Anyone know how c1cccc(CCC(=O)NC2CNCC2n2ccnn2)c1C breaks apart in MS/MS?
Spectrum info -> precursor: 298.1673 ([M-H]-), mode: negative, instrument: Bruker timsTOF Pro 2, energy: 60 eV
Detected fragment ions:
BIG PEAKS (30-100%): m/z 81.046 [C4H5N2-]
MID-SIZE PEAKS (5-30%): m/z 122.072 [C6H8N3-] 124.087 [C6H10N3-] 143.050 [C10H7O-] 93.045 [C5H5N2-]
SMALL PEAKS (0-5%): m/z 115.055 [C9H7-]
